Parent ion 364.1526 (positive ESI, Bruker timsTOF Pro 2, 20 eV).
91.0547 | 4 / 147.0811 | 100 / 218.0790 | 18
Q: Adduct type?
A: [M+H]+
Q: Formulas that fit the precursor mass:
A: C20H20F3NO2 (+2.0 ppm), C13H25F4N3S2 (+7.5 ppm), C20H26ClNOS (+8.2 ppm), C12H22ClN7O4 (+8.7 ppm); 81 CHNOPSFCl formulas within 10 ppm
Q: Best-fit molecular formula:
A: C20H20F3NO2
Q: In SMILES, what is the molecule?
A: CC1COc2ccccc2C1NC(=O)Cc1cccc(CC(F)(F)F)c1
